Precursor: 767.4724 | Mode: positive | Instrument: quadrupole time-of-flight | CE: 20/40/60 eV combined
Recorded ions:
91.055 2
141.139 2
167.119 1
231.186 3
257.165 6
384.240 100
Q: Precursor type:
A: [2M+H]+
Q: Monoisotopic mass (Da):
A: 383.2321
Q: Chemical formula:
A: C21H29N5O2
Q: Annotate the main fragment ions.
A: 384.240 C21H30N5O2+; 257.165 C16H21N2O+
Q: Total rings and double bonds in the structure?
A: 10
Q: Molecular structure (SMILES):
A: COc1nn(C)cc1NC(=O)N1CCC2(CCN(Cc3ccccc3)CC2)C1
